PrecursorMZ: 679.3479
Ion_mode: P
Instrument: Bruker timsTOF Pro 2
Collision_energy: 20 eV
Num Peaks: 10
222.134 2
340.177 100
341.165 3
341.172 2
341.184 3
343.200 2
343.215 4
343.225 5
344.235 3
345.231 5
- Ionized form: [2M+H]+
- Neutral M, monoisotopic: 339.1695
- Anyone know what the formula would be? C18H21N5O2
- Composition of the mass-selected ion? C36H43N10O4+
- MS2 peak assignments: 340.177 C18H22N5O2+
- Rings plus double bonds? 11
- Structural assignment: O=C1CC(c2ccccc2)N(C(=O)C2CCc3nncn3C2)CCN1
